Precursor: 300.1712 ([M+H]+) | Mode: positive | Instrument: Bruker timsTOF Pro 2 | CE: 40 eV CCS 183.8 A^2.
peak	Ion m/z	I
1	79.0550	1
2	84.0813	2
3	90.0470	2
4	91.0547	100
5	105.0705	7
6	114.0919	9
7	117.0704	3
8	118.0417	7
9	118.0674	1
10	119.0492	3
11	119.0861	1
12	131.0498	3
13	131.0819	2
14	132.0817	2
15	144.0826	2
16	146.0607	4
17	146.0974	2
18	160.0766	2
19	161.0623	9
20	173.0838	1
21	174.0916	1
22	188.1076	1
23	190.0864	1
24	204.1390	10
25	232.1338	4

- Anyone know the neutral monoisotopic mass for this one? 299.1634
- Formula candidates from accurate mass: C17H21N3O2 (+1.8 ppm), C12H22ClN7 (+4.7 ppm), C12H27FNO4P (-7.5 ppm); 23 CHNOPSFCl formulas within 10 ppm
- Formula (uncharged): C17H21N3O2
- Are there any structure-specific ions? 91.0547 = benzyl/tropylium
- Which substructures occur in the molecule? amide, benzene ring, imidazole
- Identify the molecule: 4-{4-[(1H-imidazol-1-yl)methyl]benzoyl}-6-methyl-1,4-oxazepane
- Assigned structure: C1C(C)COCCN1C(=O)c1ccc(Cn2ccnc2)cc1
